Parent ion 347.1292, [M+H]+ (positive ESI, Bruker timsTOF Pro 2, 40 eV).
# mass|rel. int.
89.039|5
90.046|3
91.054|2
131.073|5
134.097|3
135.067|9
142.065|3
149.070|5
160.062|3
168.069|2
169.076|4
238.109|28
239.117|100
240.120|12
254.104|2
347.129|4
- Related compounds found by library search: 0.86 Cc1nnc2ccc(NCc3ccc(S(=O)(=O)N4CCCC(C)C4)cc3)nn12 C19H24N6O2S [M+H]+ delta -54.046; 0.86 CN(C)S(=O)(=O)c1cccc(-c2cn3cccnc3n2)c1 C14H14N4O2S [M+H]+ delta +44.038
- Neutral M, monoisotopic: 346.1212
- Chemical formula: C15H18N6O2S
- Peak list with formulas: 238.109 C13H12N5+; 135.067 C6H7N4+; 89.039 C7H5+
- Which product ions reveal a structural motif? 91.054 = benzyl/tropylium
- Substructures: sulfonamide, benzene ring
- Canonical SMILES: Cc1nc2ccc(NCc3ccc(S(=O)(=O)N(C)C)cc3)nn2n1
- Proposed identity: N,N-dimethyl-4-[({2-methyl-[1,2,4]triazolo[1,5-b]pyridazin-6-yl}amino)methyl]benzene-1-sulfonamide
